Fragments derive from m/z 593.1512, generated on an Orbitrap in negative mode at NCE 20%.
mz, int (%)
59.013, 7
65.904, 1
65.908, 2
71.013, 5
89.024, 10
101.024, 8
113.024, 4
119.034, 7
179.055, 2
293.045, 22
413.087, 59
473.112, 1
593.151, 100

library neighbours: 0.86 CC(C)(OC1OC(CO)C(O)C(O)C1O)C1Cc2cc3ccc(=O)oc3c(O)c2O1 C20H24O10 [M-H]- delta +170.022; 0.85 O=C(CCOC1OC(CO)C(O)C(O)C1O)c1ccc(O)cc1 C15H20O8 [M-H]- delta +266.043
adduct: [M-H]-
candidate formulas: C27H30O15 (0.0 ppm), C32H32ClFN2O2S2 (+1.2 ppm), C33H27N2O7P (+4.9 ppm); 452 CHNOPSFCl formulas within 5 ppm
formula: C27H30O15
precursor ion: C27H29O15-
fragments: 413.087 C21H17O9-; 293.045 C17H9O5-; 89.024 C3H5O3-
class: Phenylpropanoids and polyketides > Flavonoids
np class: Shikimates and Phenylpropanoids / Flavonoids / Flavones
smiles: O=c1cc(-c2ccc(O)cc2)oc2cc(O)c(C3OC(CO)C(O)C(O)C3OC3OC(CO)C(O)C(O)C3O)c(O)c12
name: Meloside A
reported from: Cucumis sativus, Cucumis melo
